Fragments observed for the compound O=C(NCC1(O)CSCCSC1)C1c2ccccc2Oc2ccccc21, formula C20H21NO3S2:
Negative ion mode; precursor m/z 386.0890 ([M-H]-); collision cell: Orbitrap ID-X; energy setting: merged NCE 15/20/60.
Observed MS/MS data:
mz,intensity,formula
41.9981,12,CNO-
58.9956,4,C2H3S-
153.0710,6,C12H9-
160.0251,3,C6H10NS2-
180.0583,26,C13H8O-
181.0654,82,C13H9O-
204.0147,100,C7H10NO2S2-
386.0880,6,C20H20NO3S2-
